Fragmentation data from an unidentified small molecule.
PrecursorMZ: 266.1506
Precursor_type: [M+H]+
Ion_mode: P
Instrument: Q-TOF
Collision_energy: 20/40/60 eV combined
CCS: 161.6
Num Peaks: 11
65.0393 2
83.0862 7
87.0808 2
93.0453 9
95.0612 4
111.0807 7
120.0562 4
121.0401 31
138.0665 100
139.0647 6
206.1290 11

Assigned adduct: [M+H]+. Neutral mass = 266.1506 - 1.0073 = 265.1433 Da.
Accurate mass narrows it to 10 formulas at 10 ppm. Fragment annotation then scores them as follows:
C13H19N3O3 +2.6 ppm, 100%
C11H24NO4P -3.7 ppm, 95%
C12H24ClNO3 -4.3 ppm, 89%
C11H16FN7 -6.8 ppm, 100%
C13H19F4N -7.7 ppm, 65%
The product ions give C13H19N3O3 and C11H16FN7 the same support; formula: C13H19N3O3 (+2.6 ppm, RDBE 6).
Key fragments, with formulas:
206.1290 C11H16N3O+, loss of acetic acid (C2H4O2)
139.0647 C7H9NO2+, loss of C6H11N2O
138.0665 C6H8N3O+, loss of C7H12O2
121.0401 C6H5N2O+, loss of C7H15NO2
111.0807 C7H11O+, loss of C6H9N3O2
93.0453 C5H5N2+, loss of C8H15NO3
83.0862 C6H11+, loss of C7H9N3O3
It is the C13H19N3O3 compound drawn as CCC(CC)(CC(=O)O)NC(=O)c1ccc(C)nn1.
